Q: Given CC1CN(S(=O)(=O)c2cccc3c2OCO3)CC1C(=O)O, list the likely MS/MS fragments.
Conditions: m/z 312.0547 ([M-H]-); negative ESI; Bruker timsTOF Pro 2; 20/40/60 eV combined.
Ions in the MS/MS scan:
[268.0658, 100] C12H14NO4S-
[312.0554, 27] C13H14NO6S-
[91.0193, 23] C6H3O-
[184.9914, 23] C7H5O4S-
[121.0293, 9] C7H5O2-
[238.0548, 5] C11H12NO3S-
[123.0080, 4]
[200.0023, 4] C7H6NO4S-
Collision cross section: 161.7
